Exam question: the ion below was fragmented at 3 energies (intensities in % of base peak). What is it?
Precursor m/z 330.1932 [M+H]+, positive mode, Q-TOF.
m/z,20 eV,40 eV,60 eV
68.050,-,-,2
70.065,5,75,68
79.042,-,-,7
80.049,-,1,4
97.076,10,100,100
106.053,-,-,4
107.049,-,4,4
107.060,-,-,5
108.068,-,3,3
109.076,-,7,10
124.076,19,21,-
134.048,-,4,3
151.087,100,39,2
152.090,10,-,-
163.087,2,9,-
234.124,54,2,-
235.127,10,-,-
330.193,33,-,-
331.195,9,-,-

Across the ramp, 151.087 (C8H11N2O+) is the base peak at the low end and 97.076 (C5H9N2+) at the high end.
Formula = C17H23N5O2
Name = 1-[2-(5-cyclopropyl-1,2,4-oxadiazol-3-yl)pyrrolidin-1-yl]-3-(3,5-dimethyl-1H-pyrazol-1-yl)propan-1-one
Smiles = Cc1cc(C)n(CCC(=O)N2CCCC2c2noc(C3CC3)n2)n1
